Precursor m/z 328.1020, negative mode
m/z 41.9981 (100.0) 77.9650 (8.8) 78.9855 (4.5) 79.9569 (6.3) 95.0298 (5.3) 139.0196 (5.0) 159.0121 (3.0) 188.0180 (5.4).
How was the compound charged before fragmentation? [M-H]-. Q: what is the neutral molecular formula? C15H20FNO4S. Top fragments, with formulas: 95.0298 C6H4F-, 79.9569 O3S-, 78.9855 CH3O2S-, 77.9650 NO2S-, 41.9981 CNO-. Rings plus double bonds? 6. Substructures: amide, sulfonamide, benzene ring, aryl fluoride. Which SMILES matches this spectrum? O=C(CCC1CCCOC1)NS(=O)(=O)Cc1cccc(F)c1. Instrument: Orbitrap ID-X. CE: 45% (normalized).
